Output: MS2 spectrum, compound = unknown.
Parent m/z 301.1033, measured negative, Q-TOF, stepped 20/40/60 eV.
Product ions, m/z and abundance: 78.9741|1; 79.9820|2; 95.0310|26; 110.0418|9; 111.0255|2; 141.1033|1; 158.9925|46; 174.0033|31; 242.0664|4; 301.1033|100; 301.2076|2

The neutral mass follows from [M-H]- as 301.1033 + 1.0073 = 302.1106 Da.
We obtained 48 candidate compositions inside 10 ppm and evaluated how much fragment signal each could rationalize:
C13H19FN2O3S +1.8 ppm, 100%
C10H18ClF3N4O -5.1 ppm, 99%
C7H20FN6O2PS +5.2 ppm, 99%
C10H17F3N2O5 +5.4 ppm, 96%
C16H18N2O2S +5.6 ppm, 79%
Formula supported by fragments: C13H19FN2O3S, +1.8 ppm, RDBE 5.
MS2 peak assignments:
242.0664 C11H13FNO2S-, loss of C2H5NO
174.0033 C6H5FNO2S-, loss of C7H13NO
158.9925 C6H4FO2S-, loss of C7H14N2O
95.0310 C6H4F-, loss of C7H14N2O3S
Substructures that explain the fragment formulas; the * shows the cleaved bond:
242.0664 *C(CC(C)C)NS(=O)(=O)c1ccc(F)cc1
174.0033 *NS(=O)(=O)c1ccc(F)cc1
158.9925 *S(=O)(=O)c1ccc(F)cc1
95.0310 *c1ccc(F)cc1
Structure: CNC(=O)C(CC(C)C)NS(=O)(=O)c1ccc(F)cc1 (C13H19FN2O3S).
